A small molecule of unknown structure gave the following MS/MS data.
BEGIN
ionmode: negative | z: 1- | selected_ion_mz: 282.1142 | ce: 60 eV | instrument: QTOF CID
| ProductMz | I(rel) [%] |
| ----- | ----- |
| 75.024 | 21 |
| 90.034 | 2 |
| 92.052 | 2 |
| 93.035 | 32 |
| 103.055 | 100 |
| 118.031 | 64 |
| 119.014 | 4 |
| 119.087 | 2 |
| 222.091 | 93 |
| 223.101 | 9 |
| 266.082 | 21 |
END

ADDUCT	[M-H]-
NEUTRAL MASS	283.1208
PRECURSOR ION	C17H16NO3-
FORMULA	C17H17NO3
RDBE	10
GROUPS	carboxylic acid, amide, benzene ring
SMILES	c1cc(C(C)C)ccc1C(=O)Nc1ccc(C(=O)O)cc1
